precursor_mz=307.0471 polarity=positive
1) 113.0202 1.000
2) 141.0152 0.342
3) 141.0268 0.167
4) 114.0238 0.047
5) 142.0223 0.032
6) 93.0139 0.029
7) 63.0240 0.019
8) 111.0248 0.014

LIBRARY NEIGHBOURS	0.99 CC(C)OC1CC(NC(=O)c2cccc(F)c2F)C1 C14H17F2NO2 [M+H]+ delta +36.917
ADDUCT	[M+H]+
CANDIDATE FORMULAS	C18H5F3N2 (-2.2 ppm), C15H6N4O4 (+3.0 ppm), C13H8F2N4OS (+3.7 ppm), C6H13Cl2FN6O3 (-3.9 ppm), C11H12ClFN2O5 (-6.7 ppm); 76 CHNOPSFCl formulas within 10 ppm
FORMULA	C13H8F2N4OS
FRAGMENTS	141.0152 C7H3F2O+; 113.0202 C6H3F2+
SMILES	O=C(Nc1nnc(-c2cccs2)[nH]1)c1cccc(F)c1F
NAME	2,3-difluoro-N-[5-(thiophen-2-yl)-4H-1,2,4-triazol-3-yl]benzamide
INSTRUMENT	Bruker timsTOF Pro 2
COLLISION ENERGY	60 eV
CCS	165.2
